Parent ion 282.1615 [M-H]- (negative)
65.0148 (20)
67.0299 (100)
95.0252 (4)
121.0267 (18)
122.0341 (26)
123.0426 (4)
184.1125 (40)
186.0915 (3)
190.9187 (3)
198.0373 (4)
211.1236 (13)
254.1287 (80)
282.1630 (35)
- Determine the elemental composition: C17H21N3O
- Peak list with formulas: 254.1287 C15H16N3O-, 186.0915 C12H12NO-, 184.1125 C13H14N-, 123.0426 C5H5N3O-, 122.0341 C5H4N3O-, 95.0252 C4H3N2O-, 67.0299 C3H3N2-, 65.0148 C3HN2-
- Detected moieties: amide; benzene ring; pyrazole
- Which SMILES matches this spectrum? Cc1ccc(C2(CNC(=O)c3cc[nH]n3)CCC2)cc1C
- Instrument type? Bruker timsTOF Pro 2
- CE: 40 eV
- Collision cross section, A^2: 174.0
